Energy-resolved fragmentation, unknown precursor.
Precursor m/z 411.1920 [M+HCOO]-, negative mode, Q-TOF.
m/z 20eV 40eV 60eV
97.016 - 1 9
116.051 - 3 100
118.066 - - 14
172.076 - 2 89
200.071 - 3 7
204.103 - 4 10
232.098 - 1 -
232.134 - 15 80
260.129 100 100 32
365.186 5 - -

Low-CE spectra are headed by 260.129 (C15H18NO3-); high-CE spectra are headed by 116.051 (C8H6N-).
List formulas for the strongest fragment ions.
260.129 C15H18NO3-, 232.134 C14H18NO2-, 204.103 C12H14NO2-, 172.076 C11H10NO-, 118.066 C8H8N-, 116.051 C8H6N-
Assigned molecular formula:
C22H26N2O3
Annotation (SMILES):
CC(C)OCc1ccc(CNC(=O)C2CC(=O)N(c3ccccc3)C2)cc1
